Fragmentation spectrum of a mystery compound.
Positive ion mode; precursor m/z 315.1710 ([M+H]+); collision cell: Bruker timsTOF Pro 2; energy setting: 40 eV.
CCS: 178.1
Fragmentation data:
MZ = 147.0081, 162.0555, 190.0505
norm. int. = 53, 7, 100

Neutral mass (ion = [M+H]+): 315.1710 - 1.0073 = 314.1637 Da.
Of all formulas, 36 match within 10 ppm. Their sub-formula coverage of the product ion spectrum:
C11H22N8OS 0.0 ppm, 100%
C18H22N2O3 +2.2 ppm, 100%
C13H23ClN6O +4.9 ppm, 100%
Tie-break: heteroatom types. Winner C18H22N2O3 (+2.2 ppm, RDBE 9); runner-up C11H22N8OS needs more element kinds.
Formulas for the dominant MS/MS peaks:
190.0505 C10H8NO3+, loss of C8H15N
162.0555 C9H8NO2+, loss of C9H15NO
147.0081 C8H3O3+, loss of C10H20N2
Substructure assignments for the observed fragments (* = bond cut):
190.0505 *C(=O)c1ccc2c(c1)C(=O)NCCO2
162.0555 *c1ccc2c(c1)C(=O)NCCO2
The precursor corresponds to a C18H22N2O3 species with structure O=C1NCCOc2ccc(C(=O)N3CCC3C3CCCC3)cc21.
Chiral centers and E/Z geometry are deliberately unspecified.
